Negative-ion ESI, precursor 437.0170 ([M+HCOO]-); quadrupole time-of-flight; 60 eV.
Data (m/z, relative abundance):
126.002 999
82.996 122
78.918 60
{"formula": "C17H17BrN2O2S", "rdbe": "10", "groups": "amide, benzene ring, thiophene, aryl bromide", "smiles": "C(NC(=O)c1cc(C(N)=O)cs1)(c1ccc(Br)cc1)C1CCC1", "name": "N2-[(4-bromophenyl)(cyclobutyl)methyl]thiophene-2,4-dicarboxamide"}
